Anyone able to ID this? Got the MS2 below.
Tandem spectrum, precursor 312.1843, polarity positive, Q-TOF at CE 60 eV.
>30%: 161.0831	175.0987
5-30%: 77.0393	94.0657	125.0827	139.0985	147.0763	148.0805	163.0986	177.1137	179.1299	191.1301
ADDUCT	[M+H]+
FORMULA	C14H22FN5O2
SMILES	CN(C)c1nnc(C2CC(O)C(CNC(=O)C3(F)CC3)C2)[nH]1
